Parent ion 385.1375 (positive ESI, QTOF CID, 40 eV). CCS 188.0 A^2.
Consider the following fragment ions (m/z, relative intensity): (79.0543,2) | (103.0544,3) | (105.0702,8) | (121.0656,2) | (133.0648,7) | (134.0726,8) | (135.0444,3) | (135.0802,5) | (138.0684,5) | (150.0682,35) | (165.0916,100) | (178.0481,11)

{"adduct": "[M+H]+", "formula": "C18H19F3N2O4", "smiles": "COc1ccc(CCNC(=O)Nc2ccc(OC(F)(F)F)cc2)cc1OC", "name": "3-[2-(3,4-dimethoxyphenyl)ethyl]-1-[4-(trifluoromethoxy)phenyl]urea"}
